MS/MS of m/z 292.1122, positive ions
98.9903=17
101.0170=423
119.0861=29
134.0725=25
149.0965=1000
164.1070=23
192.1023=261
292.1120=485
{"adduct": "[M+H]+", "neutral_mass": "291.1041", "formula": "C14H17N3O2S", "fragments": "192.1023 C11H14NO2+, 149.0965 C10H13O+, 101.0170 C3H5N2S+", "name": "N-[2-(2-methoxy-5-methylphenyl)ethyl]-4-methyl-1,2,3-thiadiazole-5-carboxamide", "smiles": "COc1ccc(C)cc1CCNC(=O)c1snnc1C", "instrument": "Bruker timsTOF Pro 2", "collision_energy": "20 eV", "ccs": "168.0"}
